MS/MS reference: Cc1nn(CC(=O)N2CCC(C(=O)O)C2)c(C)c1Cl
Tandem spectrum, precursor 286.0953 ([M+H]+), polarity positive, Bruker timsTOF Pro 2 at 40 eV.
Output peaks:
strong (>30%): 143.038 [C6H8ClN2+]
medium (5-30%): 128.071 [C6H10NO2+] 116.027
weak (<5%): 102.011 80.051 [C5H6N+] 77.040 81.058 [C5H7N+] 107.061
